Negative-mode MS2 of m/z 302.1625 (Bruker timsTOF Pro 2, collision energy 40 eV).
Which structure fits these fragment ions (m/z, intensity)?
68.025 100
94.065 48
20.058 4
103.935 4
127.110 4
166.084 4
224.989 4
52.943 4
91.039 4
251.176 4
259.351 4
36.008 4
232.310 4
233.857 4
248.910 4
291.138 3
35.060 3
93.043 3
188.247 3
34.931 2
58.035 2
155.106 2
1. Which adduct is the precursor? [M-H]-
2. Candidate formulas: C15H21N5O2 (+0.8 ppm), C10H22ClN9 (+3.7 ppm), C14H25NO6 (+5.2 ppm), C9H23F2N5O4 (-6.7 ppm); 14 CHNOPSFCl formulas within 10 ppm
3. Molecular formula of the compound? C15H21N5O2
4. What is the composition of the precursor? C15H20N5O2-
5. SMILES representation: Cc1cc(C)c(C(=O)N2CCCC(O)(Cn3ccnn3)C2)[nH]1
